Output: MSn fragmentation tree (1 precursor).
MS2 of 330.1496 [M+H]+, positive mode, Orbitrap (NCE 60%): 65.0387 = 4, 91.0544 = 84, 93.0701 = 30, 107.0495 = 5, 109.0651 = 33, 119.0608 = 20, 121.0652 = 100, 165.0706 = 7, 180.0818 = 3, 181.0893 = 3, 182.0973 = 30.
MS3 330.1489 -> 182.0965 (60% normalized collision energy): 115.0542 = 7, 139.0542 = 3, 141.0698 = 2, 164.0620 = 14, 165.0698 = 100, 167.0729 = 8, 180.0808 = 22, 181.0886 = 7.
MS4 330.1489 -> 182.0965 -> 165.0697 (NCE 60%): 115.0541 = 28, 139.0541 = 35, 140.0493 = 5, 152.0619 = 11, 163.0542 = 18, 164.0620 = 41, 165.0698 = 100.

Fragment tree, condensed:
C22H20NO2+ -(C9H8O2)-> C13H12N+ -(H3N)-> C13H9+
FORMULA: C22H19NO2
SMILES: COc1ccccc1CC(=O)Nc1ccc2c(c1)Cc1ccccc1-2
NAME: N-(9H-fluoren-2-yl)-2-(2-methoxyphenyl)acetamide
